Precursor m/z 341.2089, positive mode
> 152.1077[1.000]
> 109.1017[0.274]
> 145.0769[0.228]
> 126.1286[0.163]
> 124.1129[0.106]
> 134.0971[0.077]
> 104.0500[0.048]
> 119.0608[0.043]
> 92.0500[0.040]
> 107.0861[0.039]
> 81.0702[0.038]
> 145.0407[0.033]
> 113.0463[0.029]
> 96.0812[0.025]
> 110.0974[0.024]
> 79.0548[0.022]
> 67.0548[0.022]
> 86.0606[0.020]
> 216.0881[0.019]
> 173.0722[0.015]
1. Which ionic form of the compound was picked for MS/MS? [M+H]+
2. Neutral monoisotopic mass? 340.2012
3. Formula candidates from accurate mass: C18H24N6O (+1.4 ppm), C14H29FN2O6 (+1.9 ppm), C16H29N4O2P (-3.5 ppm), C17H34ClFOS (+3.9 ppm); 35 CHNOPSFCl formulas within 10 ppm
4. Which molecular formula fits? C18H24N6O
5. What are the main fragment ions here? 152.1077 C9H14NO+; 134.0971 C9H12N+; 126.1286 C8H16N+; 124.1129 C8H14N+; 119.0608 C7H7N2+; 109.1017 C8H13+; 104.0500 C7H6N+; 92.0500 C6H6N+
6. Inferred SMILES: CC(NC(=O)N1CCCC2CCCC21)c1nnnn1-c1ccccc1
7. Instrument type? Bruker timsTOF Pro 2
8. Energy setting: 40 eV
9. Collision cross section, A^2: 186.2
